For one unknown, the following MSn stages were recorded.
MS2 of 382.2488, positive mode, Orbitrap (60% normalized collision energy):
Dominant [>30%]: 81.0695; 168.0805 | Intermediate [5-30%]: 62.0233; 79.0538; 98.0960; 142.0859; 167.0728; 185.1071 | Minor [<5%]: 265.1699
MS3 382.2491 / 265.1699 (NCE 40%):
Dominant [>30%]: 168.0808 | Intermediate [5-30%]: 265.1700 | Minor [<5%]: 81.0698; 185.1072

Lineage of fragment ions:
C23H32N3O2+, minus C5H11NO2 gives C18H21N2+
Question: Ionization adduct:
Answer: [M+H]+
Question: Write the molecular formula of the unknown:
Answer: C23H31N3O2
Question: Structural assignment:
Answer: CC(C)(C)OC(=O)NC1CCC(NCc2cccc(-c3ccncc3)c2)CC1
Question: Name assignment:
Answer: tert-Butyl ((1r,4r)-4-((3-(pyridin-4-yl)benzyl)amino)cyclohexyl)carbamate
